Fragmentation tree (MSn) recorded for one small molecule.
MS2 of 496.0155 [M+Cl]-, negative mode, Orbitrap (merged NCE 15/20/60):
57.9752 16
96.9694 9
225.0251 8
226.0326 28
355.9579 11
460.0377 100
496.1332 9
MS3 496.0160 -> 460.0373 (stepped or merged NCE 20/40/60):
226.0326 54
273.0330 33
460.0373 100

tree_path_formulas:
C18H15ClN5O6S2- -(ClH)-> C18H14N5O6S2-
Question: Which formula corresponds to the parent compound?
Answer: C18H15N5O6S2
Question: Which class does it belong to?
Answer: Benzenoids > Benzene and substituted derivatives > Benzenesulfonamides
Question: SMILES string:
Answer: COc1nccnc1NS(=O)(=O)c1ccc(NC(=O)C=Cc2ccc([N+](=O)[O-])s2)cc1
Question: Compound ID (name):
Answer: Necrosulfonamide
